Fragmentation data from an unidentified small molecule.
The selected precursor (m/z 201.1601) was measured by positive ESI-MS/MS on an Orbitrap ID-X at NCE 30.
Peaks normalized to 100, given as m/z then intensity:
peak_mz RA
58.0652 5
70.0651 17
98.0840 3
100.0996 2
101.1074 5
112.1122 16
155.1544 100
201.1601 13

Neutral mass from [M+H]+: 201.1601 - 1.0073 = 200.1528 Da.
Formula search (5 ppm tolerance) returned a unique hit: C10H20N2O2 [+1.7 ppm; RDBE 2].
Product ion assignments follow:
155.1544 C9H19N2+, loss of formic acid (or H2O + CO) (CH2O2)
112.1122 C7H14N+, loss of C3H7NO2
101.1074 C5H13N2+, loss of C5H8O2
98.0840 C5H10N2+, loss of C5H11O2
70.0651 C4H8N+, loss of C6H13NO2
58.0652 C3H8N+, loss of C7H13NO2
Answer: 3-methyl-2-(4-methylpiperazin-1-yl)butanoic acid; C10H20N2O2; CC(C)C(C(=O)O)N1CCN(C)CC1
